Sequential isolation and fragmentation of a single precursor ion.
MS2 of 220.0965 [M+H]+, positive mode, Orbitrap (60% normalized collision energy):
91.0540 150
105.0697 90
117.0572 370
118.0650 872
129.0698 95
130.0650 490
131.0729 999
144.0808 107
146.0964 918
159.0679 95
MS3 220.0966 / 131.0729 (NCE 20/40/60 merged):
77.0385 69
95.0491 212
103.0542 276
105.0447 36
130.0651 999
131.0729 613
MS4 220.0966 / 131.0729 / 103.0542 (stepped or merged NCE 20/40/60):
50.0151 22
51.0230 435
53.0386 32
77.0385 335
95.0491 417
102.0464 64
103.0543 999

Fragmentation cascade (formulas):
C12H14NO3+, minus C3H5O3 gives C9H9N+, minus CH2N gives C8H7+
FORMULA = C12H13NO3
SMILES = O=C(O)CN1C(=O)CCCc2ccccc21
